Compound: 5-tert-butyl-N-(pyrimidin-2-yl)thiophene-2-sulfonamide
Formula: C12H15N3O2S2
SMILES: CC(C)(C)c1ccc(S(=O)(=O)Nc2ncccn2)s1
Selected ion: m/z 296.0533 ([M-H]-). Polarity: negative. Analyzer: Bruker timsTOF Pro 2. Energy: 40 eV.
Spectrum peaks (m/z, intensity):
Ion m/z	Relative	ion
92.026	128	C4H2N3-
96.999	110
137.030	84
174.014	56
202.044	211
216.060	1000
217.066	834
232.092	263
280.023	478	C11H10N3O2S2-
296.056	101	C12H14N3O2S2-
